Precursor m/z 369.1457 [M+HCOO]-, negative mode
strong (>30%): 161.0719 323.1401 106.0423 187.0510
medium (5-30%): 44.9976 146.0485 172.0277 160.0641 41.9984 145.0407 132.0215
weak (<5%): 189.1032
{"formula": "C19H20N2O3", "neutral_losses": "CH2O2 (formic acid from the adduct) to 323.1401", "diagnostic_ions": "41.9984 = cyanate", "groups": "amide, lactam, benzene ring", "smiles": "CCOc1ccc(CC(=O)Nc2ccc3c(c2)CC(=O)N3C)cc1", "instrument": "Orbitrap ID-X, MSn scans merged into one pseudo-MS2", "collision_energy": "merged NCE 15/20/40/60"}
